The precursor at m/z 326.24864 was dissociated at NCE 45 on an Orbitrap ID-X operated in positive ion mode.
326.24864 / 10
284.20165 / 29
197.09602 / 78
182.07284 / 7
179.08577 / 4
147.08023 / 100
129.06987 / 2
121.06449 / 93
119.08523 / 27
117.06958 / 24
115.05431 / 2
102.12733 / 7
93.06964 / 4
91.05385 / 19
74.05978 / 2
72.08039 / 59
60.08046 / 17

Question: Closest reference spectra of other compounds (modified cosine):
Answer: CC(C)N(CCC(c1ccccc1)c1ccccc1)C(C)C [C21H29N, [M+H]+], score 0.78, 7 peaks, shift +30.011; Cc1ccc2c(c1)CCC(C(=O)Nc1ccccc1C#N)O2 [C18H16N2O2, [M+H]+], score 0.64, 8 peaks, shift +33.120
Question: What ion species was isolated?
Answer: [M+H]+
Question: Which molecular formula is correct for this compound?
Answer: C22H31NO
Question: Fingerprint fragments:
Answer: 91.05385 = benzyl/tropylium
Question: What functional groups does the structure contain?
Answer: phenol, tertiary amine, benzene ring
Question: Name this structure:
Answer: tolterodine
Question: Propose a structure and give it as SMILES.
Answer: C(CN(C(C)C)C(C)C)C(c1ccccc1)c1cc(C)ccc1O
